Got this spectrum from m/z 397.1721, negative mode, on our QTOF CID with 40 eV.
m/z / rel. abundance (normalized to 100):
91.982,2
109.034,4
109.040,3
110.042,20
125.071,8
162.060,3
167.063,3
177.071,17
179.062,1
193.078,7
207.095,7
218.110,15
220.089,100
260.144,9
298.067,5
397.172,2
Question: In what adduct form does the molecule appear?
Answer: [M-H]-
Question: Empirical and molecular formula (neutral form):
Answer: C18H27FN4O3S
Question: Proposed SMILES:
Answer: O=C(CN1CCN(S(=O)(=O)N2CCCCCC2)CC1)Nc1cccc(F)c1
